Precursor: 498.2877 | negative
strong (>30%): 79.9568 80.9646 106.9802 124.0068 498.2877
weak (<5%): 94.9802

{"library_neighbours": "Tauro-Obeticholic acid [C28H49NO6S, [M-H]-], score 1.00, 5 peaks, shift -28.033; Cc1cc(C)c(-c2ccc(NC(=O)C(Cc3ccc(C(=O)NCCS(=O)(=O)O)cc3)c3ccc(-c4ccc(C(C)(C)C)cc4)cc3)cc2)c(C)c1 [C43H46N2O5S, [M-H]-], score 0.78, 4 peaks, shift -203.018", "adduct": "[M-H]-", "formula": "C26H45NO6S", "precursor_ion": "C26H44NO6S-", "fragments": "124.0068 C2H6NO3S-; 106.9802 C2H3O3S-; 79.9568 O3S-", "np_class": "Terpenoids / Steroids / Cholane steroids", "smiles": "CC(CCC(=O)NCCS(=O)(=O)O)C1CCC2C3C(O)CC4CC(O)CCC4(C)C3CCC12C", "main_family": "Hominidae", "instrument": "Orbitrap ID-X", "collision_energy": "75% (normalized)"}
